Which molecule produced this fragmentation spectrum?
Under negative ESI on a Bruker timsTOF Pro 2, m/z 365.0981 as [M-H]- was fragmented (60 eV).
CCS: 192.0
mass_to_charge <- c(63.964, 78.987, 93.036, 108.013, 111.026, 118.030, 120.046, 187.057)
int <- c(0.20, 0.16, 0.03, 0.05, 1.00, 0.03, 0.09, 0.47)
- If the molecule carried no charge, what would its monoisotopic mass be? 366.1050
- Neutral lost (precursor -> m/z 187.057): C5H10N2O3S
- Chemical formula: C17H19FN2O4S
- rdbe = 9
- Canonical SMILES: CN(CC(=O)NCc1ccc(Oc2ccc(F)cc2)cc1)S(C)(=O)=O
- Name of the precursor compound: N-{[4-(4-fluorophenoxy)phenyl]methyl}-2-(N-methylmethanesulfonamido)acetamide
